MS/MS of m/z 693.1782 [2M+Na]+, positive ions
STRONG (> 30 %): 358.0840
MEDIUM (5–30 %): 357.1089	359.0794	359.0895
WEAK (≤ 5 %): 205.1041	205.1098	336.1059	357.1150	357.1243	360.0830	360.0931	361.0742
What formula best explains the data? C15H17N3O4S. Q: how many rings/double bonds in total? 9. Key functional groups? carboxylic acid; aniline nitrogen; sulfonamide; benzene ring; imidazole. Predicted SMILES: O=C(O)CCC1Cc2ccccc2N(S(=O)(=O)c2c[nH]cn2)C1. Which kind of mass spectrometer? Bruker timsTOF Pro 2. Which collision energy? 20/40/60 eV combined. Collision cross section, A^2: 242.8.
